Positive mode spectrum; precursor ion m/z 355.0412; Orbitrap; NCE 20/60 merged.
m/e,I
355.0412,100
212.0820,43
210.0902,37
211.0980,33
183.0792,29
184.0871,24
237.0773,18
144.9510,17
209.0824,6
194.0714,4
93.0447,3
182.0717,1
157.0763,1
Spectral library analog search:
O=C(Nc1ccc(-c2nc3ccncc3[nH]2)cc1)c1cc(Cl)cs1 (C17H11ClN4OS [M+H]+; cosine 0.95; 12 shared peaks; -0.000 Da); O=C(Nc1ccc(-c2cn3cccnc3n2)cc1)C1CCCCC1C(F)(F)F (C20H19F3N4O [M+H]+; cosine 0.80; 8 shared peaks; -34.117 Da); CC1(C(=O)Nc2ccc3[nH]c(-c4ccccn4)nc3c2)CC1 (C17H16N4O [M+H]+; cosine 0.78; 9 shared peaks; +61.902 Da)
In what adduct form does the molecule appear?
[M+H]+
Assigned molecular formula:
C17H11ClN4OS
Assigned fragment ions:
237.0773 C13H9N4O+, 211.0980 C12H11N4+, 209.0824 C12H9N4+, 194.0714 C12H8N3+, 144.9510 C5H2ClOS+
Which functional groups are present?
amide, benzene ring, pyridine, thiophene, imidazole, aryl chloride
SMILES:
O=C(Nc1ccc(-c2nc3ccncc3[nH]2)cc1)c1csc(Cl)c1
